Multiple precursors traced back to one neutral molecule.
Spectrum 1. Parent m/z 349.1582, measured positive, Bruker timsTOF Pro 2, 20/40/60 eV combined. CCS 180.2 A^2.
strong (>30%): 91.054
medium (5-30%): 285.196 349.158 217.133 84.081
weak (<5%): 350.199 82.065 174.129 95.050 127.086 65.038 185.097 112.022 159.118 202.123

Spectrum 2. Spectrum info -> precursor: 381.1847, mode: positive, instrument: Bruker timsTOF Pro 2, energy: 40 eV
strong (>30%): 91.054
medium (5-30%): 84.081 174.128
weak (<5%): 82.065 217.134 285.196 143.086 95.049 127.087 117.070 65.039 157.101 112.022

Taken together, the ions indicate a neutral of 380.1771 from 349.1582 as [M+H-CH3OH]+; 380.1774 from 381.1847 as [M+H]+.
Give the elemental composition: C19H28N2O4S. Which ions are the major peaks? from the [M+H-CH3OH]+ precursor, 91.054 C7H7+; 84.081 C5H10N+; 82.065 C5H8N+. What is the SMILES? C(c1ccccc1)S(=O)(=O)N1CCC(NC(=O)CC2(OC)CCC2)CC1. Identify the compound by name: 2-(1-methoxycyclobutyl)-N-(1-phenylmethanesulfonylpiperidin-4-yl)acetamide.
